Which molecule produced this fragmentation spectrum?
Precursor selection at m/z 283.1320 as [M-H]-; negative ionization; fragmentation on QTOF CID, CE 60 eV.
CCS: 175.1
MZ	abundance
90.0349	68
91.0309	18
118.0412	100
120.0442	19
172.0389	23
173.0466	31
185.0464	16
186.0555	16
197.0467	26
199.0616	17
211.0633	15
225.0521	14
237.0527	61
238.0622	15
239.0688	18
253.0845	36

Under [M-H]-, neutral M equals 283.1320 + 1.0073 = 284.1393 Da.
Candidate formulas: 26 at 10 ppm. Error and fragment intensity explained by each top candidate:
C14H16N6O +2.5 ppm, 88%
C12H21N4O2P -3.3 ppm, 68%
C13H21ClN4O -3.9 ppm, 56%
C14H24N2S2 +4.2 ppm, 76%
C13H20N2O5 +7.2 ppm, 80%
best_formula=C14H16N6O ppm_error=+2.5 rdbe=10
Observed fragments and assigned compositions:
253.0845 C12H9N6O-, loss of C2H6
239.0688 C11H7N6O-, loss of C3H8
238.0622 C11H6N6O-, loss of C3H9
225.0521 C10H5N6O-, loss of C4H10
173.0466 C8H5N4O-, loss of C6H10N2
91.0309 C5H3N2-, loss of C9H12N4O
90.0349 C6H4N-, loss of C8H11N5O
Fragment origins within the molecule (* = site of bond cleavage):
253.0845 *Cn1nccc1C=Cc1nc2c(cnn2C)c(=O)[nH]1
239.0688 *n1nccc1C=Cc1nc2c(cnn2C)c(=O)[nH]1
238.0622 *Cn1nccc1C=Cc1nc2c(cnn2*)c(=O)[nH]1
225.0521 *n1nccc1C=Cc1nc2c(cnn2*)c(=O)[nH]1
Taken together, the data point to CCCn1nccc1C=Cc1nc2c(cnn2C)c(=O)[nH]1 (C14H16N6O).
